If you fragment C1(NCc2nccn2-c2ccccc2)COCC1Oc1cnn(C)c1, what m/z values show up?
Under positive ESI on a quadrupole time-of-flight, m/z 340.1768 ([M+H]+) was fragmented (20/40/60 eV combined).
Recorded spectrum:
BIG PEAKS (> 30 %) | 157.0765 [C10H9N2+]
MID-SIZE PEAKS (5–30 %) | 103.0546, 130.0654, 145.0763 [C9H9N2+], 156.0684 [C10H8N2+], 340.1772 [C18H22N5O2+]
SMALL PEAKS (≤ 5 %) | 104.0513, 116.0499
